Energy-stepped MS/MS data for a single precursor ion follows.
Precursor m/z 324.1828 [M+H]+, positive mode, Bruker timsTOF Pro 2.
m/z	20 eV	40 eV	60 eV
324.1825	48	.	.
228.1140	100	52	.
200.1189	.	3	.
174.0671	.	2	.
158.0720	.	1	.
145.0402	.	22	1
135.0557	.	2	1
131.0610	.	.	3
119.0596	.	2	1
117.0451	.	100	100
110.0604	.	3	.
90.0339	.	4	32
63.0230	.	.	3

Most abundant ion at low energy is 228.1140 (C13H14N3O+); at high energy it is 117.0451 (C7H5N2+).
Fragments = 228.1140 C13H14N3O+; 145.0402 C8H5N2O+; 117.0451 C7H5N2+; 90.0339 C6H4N+
Formula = C18H21N5O
Smiles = Cc1cc(C)n(CC2CCCN2C(=O)c2ccc(C#N)c(C)n2)n1
